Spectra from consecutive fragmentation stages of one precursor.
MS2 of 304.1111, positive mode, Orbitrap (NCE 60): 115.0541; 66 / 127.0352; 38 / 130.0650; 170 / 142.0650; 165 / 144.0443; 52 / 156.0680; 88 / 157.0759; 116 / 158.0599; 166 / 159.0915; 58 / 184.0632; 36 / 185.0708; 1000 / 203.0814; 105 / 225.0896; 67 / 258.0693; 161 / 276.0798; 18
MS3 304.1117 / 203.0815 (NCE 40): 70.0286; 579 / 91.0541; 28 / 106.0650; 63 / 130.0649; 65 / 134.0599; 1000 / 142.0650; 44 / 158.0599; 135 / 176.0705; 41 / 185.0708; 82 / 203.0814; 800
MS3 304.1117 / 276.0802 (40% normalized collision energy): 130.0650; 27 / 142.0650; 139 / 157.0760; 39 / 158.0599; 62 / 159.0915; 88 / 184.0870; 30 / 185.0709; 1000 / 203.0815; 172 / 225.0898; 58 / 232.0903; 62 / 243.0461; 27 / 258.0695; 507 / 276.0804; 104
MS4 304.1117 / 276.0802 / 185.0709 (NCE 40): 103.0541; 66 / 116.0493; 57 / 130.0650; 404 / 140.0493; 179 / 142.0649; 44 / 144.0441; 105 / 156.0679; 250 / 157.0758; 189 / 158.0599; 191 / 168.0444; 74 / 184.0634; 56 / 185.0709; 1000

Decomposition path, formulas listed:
C15H18N3O2S+, minus C2H4 gives C13H14N3O2S+
Adduct	[M+H]+
Formula	C15H17N3O2S
Smiles	CCOC(=O)c1cnc(SC)nc1Nc1ccccc1C
